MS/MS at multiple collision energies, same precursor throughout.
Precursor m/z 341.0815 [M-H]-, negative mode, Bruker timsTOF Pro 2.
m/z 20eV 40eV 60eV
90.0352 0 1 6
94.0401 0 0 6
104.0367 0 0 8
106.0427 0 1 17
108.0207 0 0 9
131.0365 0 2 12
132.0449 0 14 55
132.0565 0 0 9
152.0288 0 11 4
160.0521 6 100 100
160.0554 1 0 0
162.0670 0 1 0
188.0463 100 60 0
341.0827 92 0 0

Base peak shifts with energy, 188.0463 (C9H6N3O2-) first, then 160.0521 (C8H6N3O-) at the top of the ramp.
1. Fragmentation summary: 188.0463 C9H6N3O2-; 160.0521 C8H6N3O-; 152.0288 C8H7ClN-; 132.0449 C8H6NO-
2. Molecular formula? C17H15ClN4O2
3. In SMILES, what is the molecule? [nH]1c(C)c(CC(=O)N2CCc3ccc(Cl)cc32)c(=O)n2nccc12
